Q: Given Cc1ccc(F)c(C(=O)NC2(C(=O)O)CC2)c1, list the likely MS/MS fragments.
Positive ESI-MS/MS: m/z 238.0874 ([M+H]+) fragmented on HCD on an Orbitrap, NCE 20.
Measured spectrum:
56.0494   7 C3H6N+, 137.0396   100 C8H6FO+, 192.0818   36 C11H11FNO+, 220.0768   20 C12H11FNO2+
